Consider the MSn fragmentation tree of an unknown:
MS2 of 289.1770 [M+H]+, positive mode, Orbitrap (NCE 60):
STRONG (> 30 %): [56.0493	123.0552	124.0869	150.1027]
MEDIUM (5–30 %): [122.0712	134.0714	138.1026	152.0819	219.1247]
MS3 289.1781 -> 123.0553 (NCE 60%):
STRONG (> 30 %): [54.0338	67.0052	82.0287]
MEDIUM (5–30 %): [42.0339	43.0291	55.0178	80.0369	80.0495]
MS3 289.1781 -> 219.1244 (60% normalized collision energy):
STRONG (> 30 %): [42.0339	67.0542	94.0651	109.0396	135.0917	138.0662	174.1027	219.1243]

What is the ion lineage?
C14H21N6O+ -(C8H14N4)-> C6H7N2O+
1. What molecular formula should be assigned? C14H20N6O
2. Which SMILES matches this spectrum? COc1nc(C)cc(N2CCC(c3nncn3C)CC2)n1
